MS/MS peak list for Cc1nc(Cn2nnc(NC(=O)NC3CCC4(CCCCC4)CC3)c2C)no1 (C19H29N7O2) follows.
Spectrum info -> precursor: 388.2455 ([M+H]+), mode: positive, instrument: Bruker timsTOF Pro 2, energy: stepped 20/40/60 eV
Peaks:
strong (>30%): 388.2470 238.1054 221.0790
medium (5-30%): 125.0829 108.0562 95.0862 83.0609
CCS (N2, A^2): 209.1
